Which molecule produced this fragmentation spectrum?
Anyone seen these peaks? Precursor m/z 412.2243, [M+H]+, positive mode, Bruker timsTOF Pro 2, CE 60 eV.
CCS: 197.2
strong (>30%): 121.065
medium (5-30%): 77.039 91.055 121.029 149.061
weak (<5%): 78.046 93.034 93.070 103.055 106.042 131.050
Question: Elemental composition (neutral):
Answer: C23H29N3O4
Question: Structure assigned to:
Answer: 2-ethoxy-N-(2-{4-[(4-methoxyphenyl)methyl]piperazin-1-yl}-2-oxoethyl)benzamide
Question: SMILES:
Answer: CCOc1ccccc1C(=O)NCC(=O)N1CCN(Cc2ccc(OC)cc2)CC1
